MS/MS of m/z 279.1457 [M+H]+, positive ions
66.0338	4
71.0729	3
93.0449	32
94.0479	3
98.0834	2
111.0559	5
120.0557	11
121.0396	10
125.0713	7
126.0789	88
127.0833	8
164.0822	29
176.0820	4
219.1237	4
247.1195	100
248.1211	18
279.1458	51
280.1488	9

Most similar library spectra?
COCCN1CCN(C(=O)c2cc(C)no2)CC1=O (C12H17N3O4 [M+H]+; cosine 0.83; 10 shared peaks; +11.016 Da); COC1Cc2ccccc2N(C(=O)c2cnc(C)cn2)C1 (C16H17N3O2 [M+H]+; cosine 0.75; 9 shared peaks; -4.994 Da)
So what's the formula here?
C13H18N4O3
Exercise: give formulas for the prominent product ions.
247.1195 C12H15N4O2+; 164.0822 C8H10N3O+; 126.0789 C6H10N2O+; 125.0713 C6H9N2O+; 121.0396 C6H5N2O+; 120.0557 C6H6N3+; 111.0559 C5H7N2O+; 93.0449 C5H5N2+
What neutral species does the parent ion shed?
CH4O (methanol) to 247.1195
What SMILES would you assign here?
COCCN1CCN(C(=O)c2cnc(C)cn2)CC1=O
Title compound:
1-(2-methoxyethyl)-4-(5-methylpyrazine-2-carbonyl)piperazin-2-one
Instrument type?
Bruker timsTOF Pro 2
CE:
stepped 20/40/60 eV
Collision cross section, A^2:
166.0
